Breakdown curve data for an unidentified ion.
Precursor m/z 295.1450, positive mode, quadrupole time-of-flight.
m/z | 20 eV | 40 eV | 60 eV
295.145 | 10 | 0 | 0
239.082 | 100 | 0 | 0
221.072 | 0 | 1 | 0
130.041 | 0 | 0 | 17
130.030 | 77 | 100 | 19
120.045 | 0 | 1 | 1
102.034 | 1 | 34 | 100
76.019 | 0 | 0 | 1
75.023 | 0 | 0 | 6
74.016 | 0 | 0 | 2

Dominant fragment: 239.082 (C14H11N2O2+) at low energy, 102.034 (C7H4N+) at high energy.
Adduct	[M+H]+
Formula	C18H18N2O2
Smiles	CC(C)(C)c1ccc(O)c(NC(=O)c2ccc(C#N)cc2)c1
Name	N-(5-tert-butyl-2-hydroxyphenyl)-4-cyanobenzamide
